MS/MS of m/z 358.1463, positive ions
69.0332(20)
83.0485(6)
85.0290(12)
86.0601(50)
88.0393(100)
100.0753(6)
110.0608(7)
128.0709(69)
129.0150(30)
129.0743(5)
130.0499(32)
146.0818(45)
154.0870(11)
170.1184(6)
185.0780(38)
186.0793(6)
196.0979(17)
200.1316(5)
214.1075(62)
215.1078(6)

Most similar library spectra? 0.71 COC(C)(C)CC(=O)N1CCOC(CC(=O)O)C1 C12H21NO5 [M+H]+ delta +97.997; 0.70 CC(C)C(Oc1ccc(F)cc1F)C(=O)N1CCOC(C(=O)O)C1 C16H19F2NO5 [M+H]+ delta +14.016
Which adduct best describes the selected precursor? [M+H]+
Possible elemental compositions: C17H21F2NO5 (+0.7 ppm), C10H24FN7O2S2 (-7.5 ppm), C13H17F2N7O3 (+8.2 ppm), C10H21F6N5S (-8.9 ppm); 70 CHNOPSFCl formulas within 10 ppm
What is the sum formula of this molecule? C17H21F2NO5
Write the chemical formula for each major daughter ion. 214.1075 C10H16NO4+, 128.0709 C6H10NO2+, 88.0393 C3H6NO2+
Tentative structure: CC(C)C(Oc1ccc(F)cc1F)C(=O)N1CCOC(CC(=O)O)C1
Instrument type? Bruker timsTOF Pro 2
Energy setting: 40 eV
Collision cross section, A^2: 175.2
